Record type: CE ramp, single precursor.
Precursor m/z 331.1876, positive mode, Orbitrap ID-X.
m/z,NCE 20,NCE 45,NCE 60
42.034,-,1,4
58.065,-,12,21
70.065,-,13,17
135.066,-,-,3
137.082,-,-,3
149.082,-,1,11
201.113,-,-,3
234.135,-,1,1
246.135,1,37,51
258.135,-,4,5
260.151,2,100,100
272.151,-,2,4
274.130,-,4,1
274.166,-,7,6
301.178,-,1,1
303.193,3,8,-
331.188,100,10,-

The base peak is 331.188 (C16H23N6O2+) when the collision energy is low and 260.151 (C13H18N5O+) when it is high.
ADDUCT: [M+H]+
FRAGMENTS: 260.151 C13H18N5O+, 246.135 C12H16N5O+, 149.082 C7H9N4+, 70.065 C4H8N+, 58.065 C3H8N+
FORMULA: C16H22N6O2
SMILES: CN1CCN(c2cc(N3CCC4(CNC(=O)C4)C3)ncn2)CC1=O
